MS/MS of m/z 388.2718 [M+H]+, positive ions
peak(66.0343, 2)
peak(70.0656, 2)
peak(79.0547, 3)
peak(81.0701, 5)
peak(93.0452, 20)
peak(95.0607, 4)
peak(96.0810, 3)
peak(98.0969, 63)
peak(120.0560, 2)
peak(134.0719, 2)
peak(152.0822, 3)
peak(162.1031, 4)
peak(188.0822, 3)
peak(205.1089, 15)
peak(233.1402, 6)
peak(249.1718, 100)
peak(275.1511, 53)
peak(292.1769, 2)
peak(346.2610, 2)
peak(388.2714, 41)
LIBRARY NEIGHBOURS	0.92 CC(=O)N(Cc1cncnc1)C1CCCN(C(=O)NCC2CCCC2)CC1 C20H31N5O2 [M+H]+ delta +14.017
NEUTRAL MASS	387.2634
CANDIDATE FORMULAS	C12H35FN9O2P (+2.5 ppm), C21H33N5O2 (+2.8 ppm), C16H33F4N5O (+6.2 ppm), C13H32F3N9O (-9.5 ppm); 20 CHNOPSFCl formulas within 10 ppm
FORMULA	C21H33N5O2
PRECURSOR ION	C21H34N5O2+
FRAGMENTS	275.1511 C14H19N4O2+; 249.1718 C13H21N4O+; 205.1089 C10H13N4O+; 98.0969 C6H12N+; 93.0452 C5H5N2+
SMILES	N(Cc1cncnc1)(C(C)=O)C1CCCN(C(=O)NC2CCC(C)CC2)CC1
INSTRUMENT	Bruker timsTOF Pro 2
COLLISION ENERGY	stepped 20/40/60 eV
CCS	202.1
